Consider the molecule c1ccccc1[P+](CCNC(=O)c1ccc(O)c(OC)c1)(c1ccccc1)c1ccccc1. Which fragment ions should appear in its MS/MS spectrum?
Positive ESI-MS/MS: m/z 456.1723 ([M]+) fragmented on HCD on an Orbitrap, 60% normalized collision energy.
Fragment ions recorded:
- Abundant [over 30%]: 289.115 [C20H18P+]
- Less abundant [5 to 30%]: 151.039 [C8H7O3+], 179.058 [C9H9NO3+], 194.082 [C10H12NO3+]
